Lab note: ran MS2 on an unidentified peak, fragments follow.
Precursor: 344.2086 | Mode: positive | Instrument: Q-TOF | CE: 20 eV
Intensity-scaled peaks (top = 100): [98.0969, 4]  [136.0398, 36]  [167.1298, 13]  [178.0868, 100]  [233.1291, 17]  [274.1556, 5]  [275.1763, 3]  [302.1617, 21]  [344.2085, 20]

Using [M+H]+, the arithmetic 344.2086 - 1.0073 gives 343.2013 Da for M.
Accurate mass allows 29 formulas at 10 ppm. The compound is C18H25N5O2 (+1.5 ppm, 9 rings plus double bonds).
How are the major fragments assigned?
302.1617 C15H20N5O2+, loss of propene (C3H6)
275.1763 C16H23N2O2+, loss of C2H3N3
233.1291 C13H17N2O2+, loss of C5H9N3
178.0868 C10H12NO2+, loss of C8H14N4
167.1298 C8H15N4+, loss of C10H11NO2
136.0398 C7H6NO2+, loss of C11H20N4
98.0969 C6H12N+, loss of C12H14N4O2
These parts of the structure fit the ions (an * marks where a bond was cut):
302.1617 *Oc1nc(C)ccc1C(=O)N1CCCC(Cn2ccnn2)C1
275.1763 *CC1CCCN(C(=O)c2ccc(C)nc2OCCC)C1
178.0868 *C(=O)c1ccc(C)nc1OCCC
167.1298 *N1CCCC(Cn2ccnn2)C1
The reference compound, n1nccn1CC1CCCN(C(=O)c2ccc(C)nc2OCCC)C1, has the formula C18H25N5O2.
